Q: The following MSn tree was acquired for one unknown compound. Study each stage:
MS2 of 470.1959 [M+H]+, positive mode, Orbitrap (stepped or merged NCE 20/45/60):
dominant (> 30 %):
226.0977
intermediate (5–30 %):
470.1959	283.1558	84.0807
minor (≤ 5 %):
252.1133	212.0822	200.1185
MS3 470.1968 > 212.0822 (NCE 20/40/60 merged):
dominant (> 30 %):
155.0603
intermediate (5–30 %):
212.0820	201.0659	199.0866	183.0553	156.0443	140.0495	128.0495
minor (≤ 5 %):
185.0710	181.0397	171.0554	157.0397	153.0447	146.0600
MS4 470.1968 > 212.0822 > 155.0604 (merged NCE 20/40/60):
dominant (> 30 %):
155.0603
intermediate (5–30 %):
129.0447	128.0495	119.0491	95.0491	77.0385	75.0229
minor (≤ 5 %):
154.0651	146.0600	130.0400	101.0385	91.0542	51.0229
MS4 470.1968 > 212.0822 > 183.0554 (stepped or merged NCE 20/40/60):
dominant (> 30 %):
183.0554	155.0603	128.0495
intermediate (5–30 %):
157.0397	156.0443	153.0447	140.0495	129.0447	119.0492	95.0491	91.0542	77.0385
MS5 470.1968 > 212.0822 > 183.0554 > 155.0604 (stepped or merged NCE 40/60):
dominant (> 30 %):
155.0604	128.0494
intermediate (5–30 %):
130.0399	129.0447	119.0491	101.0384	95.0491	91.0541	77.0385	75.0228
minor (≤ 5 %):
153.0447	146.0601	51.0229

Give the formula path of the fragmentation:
C24H29ClN5O3+ -(C12H19ClN2O2)-> C12H10N3O+ -(C2H3NO)-> C10H7N2+
C24H29ClN5O3+ -(C12H19ClN2O2)-> C12H10N3O+ -(CH3N)-> C11H7N2O+ -(CO)-> C10H7N2+
1. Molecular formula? C24H28ClN5O3
2. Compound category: Diazinanes / Piperazines
3. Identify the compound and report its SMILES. COc1cc(OC)c(NC(=O)Nc2ccc3nc(N4CCN(C)CC4)cc(C)c3c2)cc1Cl
